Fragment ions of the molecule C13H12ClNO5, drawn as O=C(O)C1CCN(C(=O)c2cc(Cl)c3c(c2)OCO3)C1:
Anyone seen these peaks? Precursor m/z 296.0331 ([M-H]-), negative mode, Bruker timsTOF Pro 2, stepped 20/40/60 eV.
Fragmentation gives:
252.043 : 100 (C12H11ClNO3-); 124.980 : 56 (C6H2ClO-); 296.032 : 53 (C13H11ClNO5-); 154.990 : 30 (C7H4ClO2-); 89.002 : 18 (C6HO-); 197.996 : 5 (C8H5ClNO3-)
